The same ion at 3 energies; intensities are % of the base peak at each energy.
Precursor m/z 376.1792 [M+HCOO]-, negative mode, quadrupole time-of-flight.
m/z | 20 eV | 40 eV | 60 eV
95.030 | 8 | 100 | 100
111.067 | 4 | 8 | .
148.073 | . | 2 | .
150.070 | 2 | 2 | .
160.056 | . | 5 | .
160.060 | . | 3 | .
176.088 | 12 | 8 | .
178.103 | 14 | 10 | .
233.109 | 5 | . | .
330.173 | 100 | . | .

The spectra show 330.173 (C17H21FN5O-) as the strongest signal at low energy, with 95.030 (C6H4F-) taking its place at high energy.
Question: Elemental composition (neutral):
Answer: C17H22FN5O
Question: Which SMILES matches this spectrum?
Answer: CC(C)c1nnnn1CC(=O)N(C)C(c1ccc(F)cc1)C1CC1
